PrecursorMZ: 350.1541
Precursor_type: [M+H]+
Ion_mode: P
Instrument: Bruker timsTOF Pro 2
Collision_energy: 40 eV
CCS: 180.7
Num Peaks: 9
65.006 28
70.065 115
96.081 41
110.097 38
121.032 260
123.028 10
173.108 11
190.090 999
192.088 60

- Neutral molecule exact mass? 349.1460
- Formula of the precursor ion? C17H24N3O3S+
- Peak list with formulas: 190.090 C8H16NO2S+; 121.032 C4H9O2S+; 110.097 C7H12N+; 96.081 C6H10N+; 70.065 C4H8N+
- Calculated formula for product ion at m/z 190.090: C8H16NO2S+
- For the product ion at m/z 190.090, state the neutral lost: C9H8N2O
- Best-fit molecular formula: C17H23N3O3S
- How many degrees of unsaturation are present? 8
- Substructure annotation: sulfone; tertiary amine; benzene ring
- Molecule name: N-(1-methanesulfonylpropan-2-yl)-N-{[3-(4-methylphenyl)-1,2,4-oxadiazol-5-yl]methyl}cyclopropanamine
- Canonical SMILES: Cc1ccc(-c2noc(CN(C(C)CS(C)(=O)=O)C3CC3)n2)cc1
